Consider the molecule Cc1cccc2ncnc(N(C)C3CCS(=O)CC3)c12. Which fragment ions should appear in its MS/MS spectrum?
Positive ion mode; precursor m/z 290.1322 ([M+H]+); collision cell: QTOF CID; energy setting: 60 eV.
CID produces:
pk 89.006 19 C3H5OS+
pk 91.055 16
pk 116.050 17
pk 117.038 31 C5H9OS+
pk 117.058 18
pk 118.065 20
pk 130.067 14
pk 131.061 27 C8H7N2+
pk 132.069 87
pk 142.053 15 C9H6N2+
pk 143.061 31 C9H7N2+
pk 145.077 96 C9H9N2+
pk 146.085 38
pk 147.092 15
pk 157.065 16
pk 158.073 36 C9H8N3+
pk 159.079 34
pk 170.073 16
pk 172.088 30 C10H10N3+
pk 174.103 100 C10H12N3+
CCS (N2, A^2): 168.4
